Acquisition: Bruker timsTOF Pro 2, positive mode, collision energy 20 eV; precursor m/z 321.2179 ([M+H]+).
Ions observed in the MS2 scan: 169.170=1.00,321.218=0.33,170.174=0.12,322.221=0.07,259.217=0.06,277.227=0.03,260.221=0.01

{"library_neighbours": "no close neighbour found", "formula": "C18H28N2O3", "precursor_ion": "C18H29N2O3+", "groups": "carboxylic acid; amide; tertiary amine", "smiles": "O=C(O)C1(C(=O)N2CCCN(C3CCCC3)CC2)CC=CCC1"}
